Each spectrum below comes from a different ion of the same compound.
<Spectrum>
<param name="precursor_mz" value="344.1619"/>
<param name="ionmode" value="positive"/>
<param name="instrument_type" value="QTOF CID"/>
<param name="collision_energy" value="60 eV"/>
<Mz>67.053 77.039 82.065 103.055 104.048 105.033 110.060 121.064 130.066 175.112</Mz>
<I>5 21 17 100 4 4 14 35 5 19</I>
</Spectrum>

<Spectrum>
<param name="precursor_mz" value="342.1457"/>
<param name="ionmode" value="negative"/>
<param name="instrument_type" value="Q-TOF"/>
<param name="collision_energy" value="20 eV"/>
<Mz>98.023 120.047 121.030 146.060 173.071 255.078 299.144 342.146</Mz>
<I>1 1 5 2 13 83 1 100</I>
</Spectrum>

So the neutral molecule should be 343.1546 from 344.1619 as [M+H]+, 343.1530 from 342.1457 as [M-H]-.
Top-ranked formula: C18H21N3O4
Main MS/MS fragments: from the [M-H]- precursor, 255.078 C14H11N2O3-, 173.071 C10H9N2O-, 121.030 C7H5O2-
What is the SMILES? COCCN1CC(C(=O)NCc2coc(-c3ccccc3)n2)CC1=O
